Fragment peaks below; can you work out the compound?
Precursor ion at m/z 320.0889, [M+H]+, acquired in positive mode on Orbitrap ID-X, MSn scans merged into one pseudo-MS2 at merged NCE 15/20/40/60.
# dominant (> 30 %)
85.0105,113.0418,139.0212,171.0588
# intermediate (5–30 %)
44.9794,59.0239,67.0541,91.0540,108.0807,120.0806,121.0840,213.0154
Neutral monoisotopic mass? 319.0813. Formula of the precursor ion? C15H18N3OS2+. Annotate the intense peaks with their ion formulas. 171.0588 C7H11N2OS+; 139.0212 C7H7OS+; 113.0418 C6H9S+. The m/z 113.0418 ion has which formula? C6H9S+. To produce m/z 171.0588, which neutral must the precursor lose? C8H7NS. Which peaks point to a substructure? 91.0540 = benzyl/tropylium. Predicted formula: C15H17N3OS2. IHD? 9. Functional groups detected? amide, benzene ring, thiophene. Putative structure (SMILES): CCc1cc(C(=O)NNC(=S)NCc2ccccc2)cs1.
